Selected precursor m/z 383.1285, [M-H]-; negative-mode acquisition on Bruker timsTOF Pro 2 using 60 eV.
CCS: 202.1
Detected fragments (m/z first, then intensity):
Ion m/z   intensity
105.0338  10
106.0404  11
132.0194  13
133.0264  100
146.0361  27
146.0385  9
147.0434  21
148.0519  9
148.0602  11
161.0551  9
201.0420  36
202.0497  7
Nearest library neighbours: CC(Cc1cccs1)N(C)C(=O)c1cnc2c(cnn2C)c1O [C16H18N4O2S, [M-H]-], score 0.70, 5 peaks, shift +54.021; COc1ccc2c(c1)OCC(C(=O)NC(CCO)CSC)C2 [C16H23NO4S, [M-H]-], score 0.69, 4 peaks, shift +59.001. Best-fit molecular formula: C20H21ClN4O2. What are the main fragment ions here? 202.0497 C9H6N4O2-; 201.0420 C9H5N4O2-; 148.0519 C7H6N3O-; 146.0361 C7H4N3O-; 132.0194 C6H2N3O-; 106.0404 C5H4N3-; 105.0338 C7H5O-. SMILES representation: Cn1cnc2[nH]c(=O)cc(C(=O)N3CCC(c4ccc(Cl)cc4)C3(C)C)c21.
